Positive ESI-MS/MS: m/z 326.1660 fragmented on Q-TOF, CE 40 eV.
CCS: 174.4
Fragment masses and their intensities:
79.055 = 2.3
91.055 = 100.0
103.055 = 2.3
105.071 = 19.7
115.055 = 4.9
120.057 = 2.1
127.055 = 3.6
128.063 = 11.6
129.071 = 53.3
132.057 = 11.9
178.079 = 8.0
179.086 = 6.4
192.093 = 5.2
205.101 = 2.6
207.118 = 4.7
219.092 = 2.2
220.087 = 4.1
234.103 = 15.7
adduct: [M+H]+
formula: C22H19N3
smiles: N#Cc1cccnc1N1CCc2ccccc2C1Cc1ccccc1
